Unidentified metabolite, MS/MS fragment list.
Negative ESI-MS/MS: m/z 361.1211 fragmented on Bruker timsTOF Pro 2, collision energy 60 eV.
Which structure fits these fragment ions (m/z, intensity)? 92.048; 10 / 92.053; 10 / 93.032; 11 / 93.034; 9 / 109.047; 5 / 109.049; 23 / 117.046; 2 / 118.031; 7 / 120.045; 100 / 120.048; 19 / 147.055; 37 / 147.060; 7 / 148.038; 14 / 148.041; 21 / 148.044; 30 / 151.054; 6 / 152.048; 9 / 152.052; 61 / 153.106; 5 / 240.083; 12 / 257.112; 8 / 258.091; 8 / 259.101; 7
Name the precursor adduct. [M+HCOO]-. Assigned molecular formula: C17H17FN2O3. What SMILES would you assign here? Cc1cc(C(=O)NCc2cccc(OCC(N)=O)c2)ccc1F. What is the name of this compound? N-{[3-(carbamoylmethoxy)phenyl]methyl}-4-fluoro-3-methylbenzamide.
